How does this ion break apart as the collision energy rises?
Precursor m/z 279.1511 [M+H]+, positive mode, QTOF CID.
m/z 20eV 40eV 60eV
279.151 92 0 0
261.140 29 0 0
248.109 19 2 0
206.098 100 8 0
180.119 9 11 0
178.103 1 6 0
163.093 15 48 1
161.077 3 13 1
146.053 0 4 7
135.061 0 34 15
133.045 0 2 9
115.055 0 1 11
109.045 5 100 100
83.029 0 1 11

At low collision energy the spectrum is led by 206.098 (C12H13FNO+); at high energy, 109.045 (C7H6F+) takes over.
Q: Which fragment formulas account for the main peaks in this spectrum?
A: 261.140 C15H18FN2O+; 248.109 C14H15FNO2+; 206.098 C12H13FNO+; 180.119 C11H15FN+; 163.093 C11H12F+; 161.077 C11H10F+; 135.061 C9H8F+; 115.055 C9H7+
Q: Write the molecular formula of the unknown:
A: C15H19FN2O2
Q: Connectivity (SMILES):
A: CNC(=O)CC(=O)N1CCC(Cc2ccc(F)cc2)C1
